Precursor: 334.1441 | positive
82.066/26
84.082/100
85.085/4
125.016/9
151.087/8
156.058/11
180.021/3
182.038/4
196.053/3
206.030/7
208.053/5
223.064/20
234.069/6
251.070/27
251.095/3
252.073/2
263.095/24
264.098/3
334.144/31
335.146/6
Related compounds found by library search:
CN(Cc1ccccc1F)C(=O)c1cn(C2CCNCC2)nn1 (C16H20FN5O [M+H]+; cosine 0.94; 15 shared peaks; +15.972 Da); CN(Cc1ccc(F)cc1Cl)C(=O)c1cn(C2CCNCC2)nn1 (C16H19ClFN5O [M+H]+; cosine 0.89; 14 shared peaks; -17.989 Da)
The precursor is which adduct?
[M+H]+
Anyone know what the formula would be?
C16H20ClN5O
Proper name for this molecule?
N-[(3-chlorophenyl)methyl]-N-methyl-1-(piperidin-4-yl)-1H-1,2,3-triazole-4-carboxamide
Any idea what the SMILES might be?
CN(Cc1cccc(Cl)c1)C(=O)c1cn(C2CCNCC2)nn1
Which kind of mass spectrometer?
Bruker timsTOF Pro 2
CE:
20 eV
